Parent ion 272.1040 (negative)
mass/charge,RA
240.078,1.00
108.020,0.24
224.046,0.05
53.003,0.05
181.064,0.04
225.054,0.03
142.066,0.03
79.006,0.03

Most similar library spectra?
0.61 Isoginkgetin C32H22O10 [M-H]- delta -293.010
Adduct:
[M-H]-
Formula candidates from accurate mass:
C14H15N3O3 (-0.2 ppm), C6H17ClFN7O2 (-1.3 ppm), C11H19ClF3NO (+2.0 ppm), C10H19F3NO2P (+2.7 ppm), C9H15F4N3O2 (+4.5 ppm); 12 CHNOPSFCl formulas within 5 ppm
Based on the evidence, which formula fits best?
C14H15N3O3
Fragment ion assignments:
240.078 C13H10N3O2-; 224.046 C12H6N3O2-; 181.064 C11H7N3-; 108.020 C4H2N3O-; 53.003 C3HO-
Structure, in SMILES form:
COC(=O)c1[nH]ncc1NC(=O)C(C)c1ccccc1
Which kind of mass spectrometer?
Orbitrap ID-X, MSn scans merged into one pseudo-MS2
Energy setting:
NCE 20/30/40/60 merged
